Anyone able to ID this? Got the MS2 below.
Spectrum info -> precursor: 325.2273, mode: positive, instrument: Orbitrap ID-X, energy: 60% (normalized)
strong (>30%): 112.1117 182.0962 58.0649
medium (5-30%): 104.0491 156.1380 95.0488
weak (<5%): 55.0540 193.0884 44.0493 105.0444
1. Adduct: [M+H]+
2. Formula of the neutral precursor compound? C21H28N2O
3. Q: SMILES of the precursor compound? c1ccccc1N(CC(O)CN1CCCCCC1)c1ccccc1
